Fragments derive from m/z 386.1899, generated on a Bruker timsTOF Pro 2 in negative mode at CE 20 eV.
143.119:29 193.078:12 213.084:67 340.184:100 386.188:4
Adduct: [M+HCOO]-
Formulas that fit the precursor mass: C17H25F2N3O2 (+0.6 ppm), C14H26F3N3O3 (-2.7 ppm), C10H28N7O4P (-6.9 ppm); 31 CHNOPSFCl formulas within 10 ppm
Molecular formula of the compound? C17H25F2N3O2
Identify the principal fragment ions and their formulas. 340.184 C17H24F2N3O2-; 213.084 C10H11F2N2O-; 193.078 C10H10FN2O-; 143.119 C7H15N2O-
Structure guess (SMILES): CCC(NC(=O)NC(C)CC(=O)NC(C)C)c1cc(F)ccc1F
Q: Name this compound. 3-({[1-(2,5-difluorophenyl)propyl]carbamoyl}amino)-N-(propan-2-yl)butanamide
